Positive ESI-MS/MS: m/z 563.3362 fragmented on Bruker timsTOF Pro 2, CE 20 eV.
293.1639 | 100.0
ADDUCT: [2M+Na]+
FORMULA: C17H22N2O
RDBE: 8
